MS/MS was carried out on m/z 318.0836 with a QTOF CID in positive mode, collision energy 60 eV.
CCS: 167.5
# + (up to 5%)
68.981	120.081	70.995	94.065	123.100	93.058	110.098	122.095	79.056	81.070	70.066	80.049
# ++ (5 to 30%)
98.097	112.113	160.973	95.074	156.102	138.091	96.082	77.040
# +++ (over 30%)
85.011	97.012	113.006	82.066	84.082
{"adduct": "[M+H]+", "neutral_mass": "317.0756", "precursor_ion": "C13H20NO4S2+", "formula": "C13H19NO4S2", "groups": "carboxylic acid; sulfonamide; piperidine; thiophene", "smiles": "Cc1ccsc1S(=O)(=O)N1CCC(CCC(=O)O)CC1", "name": "3-{1-[(3-methylthiophen-2-yl)sulfonyl]piperidin-4-yl}propanoic acid"}
